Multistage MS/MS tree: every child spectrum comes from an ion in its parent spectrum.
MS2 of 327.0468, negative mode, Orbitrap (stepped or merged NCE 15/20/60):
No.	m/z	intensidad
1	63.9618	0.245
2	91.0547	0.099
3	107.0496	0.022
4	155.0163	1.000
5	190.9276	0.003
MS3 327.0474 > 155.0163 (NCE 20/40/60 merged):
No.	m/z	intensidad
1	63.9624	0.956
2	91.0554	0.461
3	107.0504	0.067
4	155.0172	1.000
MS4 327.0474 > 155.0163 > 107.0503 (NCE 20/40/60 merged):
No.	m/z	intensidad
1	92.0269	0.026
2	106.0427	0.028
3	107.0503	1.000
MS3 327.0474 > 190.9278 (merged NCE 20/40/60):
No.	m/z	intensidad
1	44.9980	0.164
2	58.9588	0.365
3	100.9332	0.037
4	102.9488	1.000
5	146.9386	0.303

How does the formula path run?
C13H15N2O4S2- -(C6H8N2O2S)-> C7H7O2S- -(OS)-> C7H7O-
ADDUCT	[M-H]-
FORMULA	C13H16N2O4S2
SMILES	C1(=NNS(=O)(=O)c2ccc(C)cc2)CSC(C(=O)OC)C1
